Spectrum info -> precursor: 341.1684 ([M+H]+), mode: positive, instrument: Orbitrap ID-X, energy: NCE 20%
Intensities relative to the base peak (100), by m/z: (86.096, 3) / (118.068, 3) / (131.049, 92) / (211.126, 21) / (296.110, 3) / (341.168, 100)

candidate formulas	C14H23F3N2O4 (+0.4 ppm), C20H24N2OS (+0.6 ppm), C19H26ClFO2 (+1.7 ppm), C10H25FN8S2 (-4.8 ppm); 22 CHNOPSFCl formulas within 5 ppm
formula	C20H24N2OS
smiles	CN(C)CCCSc1ccccc1NC(=O)C=Cc1ccccc1
name	Cinanserin
